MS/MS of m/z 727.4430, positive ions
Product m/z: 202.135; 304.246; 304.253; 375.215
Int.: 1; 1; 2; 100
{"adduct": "[2M+Na]+", "formula": "C21H28N4O", "smiles": "O=C(CN1CCN(Cc2ccc3ncccc3c2)CC1)N1CCCCC1", "name": "1-(piperidin-1-yl)-2-{4-[(quinolin-6-yl)methyl]piperazin-1-yl}ethan-1-one", "instrument": "Bruker timsTOF Pro 2", "collision_energy": "40 eV", "ccs": "261.4"}
